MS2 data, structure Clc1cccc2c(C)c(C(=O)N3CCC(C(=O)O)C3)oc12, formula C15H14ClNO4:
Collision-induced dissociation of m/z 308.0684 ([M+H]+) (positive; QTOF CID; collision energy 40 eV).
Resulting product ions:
major (above 30% of base peak) at m/z 193.006 [C10H6ClO2+].
moderate (5-30%) at m/z 102.047 [C8H6+]	137.016 [C8H6Cl+].
minor (below 5%) at m/z 101.039 [C8H5+]	165.011 [C9H6ClO+].
